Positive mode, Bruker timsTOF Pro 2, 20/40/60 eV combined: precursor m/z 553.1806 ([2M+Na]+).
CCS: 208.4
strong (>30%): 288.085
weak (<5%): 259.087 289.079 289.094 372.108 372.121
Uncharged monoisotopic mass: 265.0950
Provide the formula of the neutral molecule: C13H15NO5
State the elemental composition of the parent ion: C26H30N2NaO10+
Give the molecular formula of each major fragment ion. 288.085 C13H15NNaO5+
